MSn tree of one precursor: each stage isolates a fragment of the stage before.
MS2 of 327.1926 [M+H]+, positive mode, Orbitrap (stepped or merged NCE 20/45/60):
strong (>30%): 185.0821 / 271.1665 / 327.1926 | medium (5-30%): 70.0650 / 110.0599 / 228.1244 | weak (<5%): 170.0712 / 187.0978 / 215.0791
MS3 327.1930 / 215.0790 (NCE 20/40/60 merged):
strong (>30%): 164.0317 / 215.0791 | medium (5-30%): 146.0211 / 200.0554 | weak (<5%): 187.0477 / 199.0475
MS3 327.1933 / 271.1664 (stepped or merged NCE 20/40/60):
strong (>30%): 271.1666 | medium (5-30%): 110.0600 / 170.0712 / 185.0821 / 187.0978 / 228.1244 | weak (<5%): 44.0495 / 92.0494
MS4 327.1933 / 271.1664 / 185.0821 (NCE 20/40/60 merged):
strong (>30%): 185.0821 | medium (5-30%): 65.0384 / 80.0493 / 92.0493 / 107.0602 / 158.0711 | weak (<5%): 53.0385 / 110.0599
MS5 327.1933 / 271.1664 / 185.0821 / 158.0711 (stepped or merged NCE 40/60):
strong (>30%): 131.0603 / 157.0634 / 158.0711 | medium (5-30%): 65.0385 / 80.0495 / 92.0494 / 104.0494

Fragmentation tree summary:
C17H23N6O+, minus C3H4O gives C14H19N6+, minus C4H10N2 gives C10H9N4+, minus CHN gives C9H8N3+
FORMULA	C17H22N6O
SMILES	N(c1ccc(N2CCN(C(=O)CC)CC2)nn1)c1cccc(C)n1
